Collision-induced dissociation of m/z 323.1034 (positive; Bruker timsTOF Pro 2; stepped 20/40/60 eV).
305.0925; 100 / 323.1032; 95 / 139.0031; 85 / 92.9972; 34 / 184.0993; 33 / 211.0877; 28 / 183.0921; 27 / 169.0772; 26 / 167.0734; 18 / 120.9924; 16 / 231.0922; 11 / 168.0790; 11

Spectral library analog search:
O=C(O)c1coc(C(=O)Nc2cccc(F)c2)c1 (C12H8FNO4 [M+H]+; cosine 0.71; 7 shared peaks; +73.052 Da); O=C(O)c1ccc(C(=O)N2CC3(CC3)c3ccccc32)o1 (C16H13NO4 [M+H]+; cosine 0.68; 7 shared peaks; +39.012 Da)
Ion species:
[M+H]+
Provide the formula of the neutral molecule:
C18H14N2O4
Losses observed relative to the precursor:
H2O (water) to 305.0925
Structure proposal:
O=C(O)c1coc(C(=O)Nc2ccccc2Nc2ccccc2)c1
